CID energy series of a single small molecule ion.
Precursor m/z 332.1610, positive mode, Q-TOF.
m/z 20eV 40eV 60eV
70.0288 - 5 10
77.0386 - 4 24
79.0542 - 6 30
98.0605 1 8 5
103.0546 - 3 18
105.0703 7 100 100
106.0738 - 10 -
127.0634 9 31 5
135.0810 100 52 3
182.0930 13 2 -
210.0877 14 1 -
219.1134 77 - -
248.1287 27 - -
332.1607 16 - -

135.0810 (C9H11O+) rules the low-energy spectrum, and 105.0703 (C8H9+) rules the high-energy one.
- How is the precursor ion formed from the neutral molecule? [M+H]+
- Empirical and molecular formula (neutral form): C17H21N3O4
- SMILES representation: Cc1nnc(C2COCCN2C(=O)COc2c(C)cccc2C)o1
- Compound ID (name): 2-(2,6-dimethylphenoxy)-1-[3-(5-methyl-1,3,4-oxadiazol-2-yl)morpholin-4-yl]ethan-1-one
